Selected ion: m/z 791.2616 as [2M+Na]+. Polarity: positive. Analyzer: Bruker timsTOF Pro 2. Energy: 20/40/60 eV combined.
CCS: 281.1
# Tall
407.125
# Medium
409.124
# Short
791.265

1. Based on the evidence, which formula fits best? C17H24N2O6S
